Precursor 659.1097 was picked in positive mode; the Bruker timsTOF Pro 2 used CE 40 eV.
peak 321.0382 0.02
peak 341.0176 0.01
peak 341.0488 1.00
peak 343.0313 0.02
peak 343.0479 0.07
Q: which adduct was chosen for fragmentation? [2M+Na]+
What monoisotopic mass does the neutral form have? 318.0598
Elemental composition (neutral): C11H12F2N4O3S
What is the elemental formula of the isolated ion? C22H24F4N8NaO6S2+
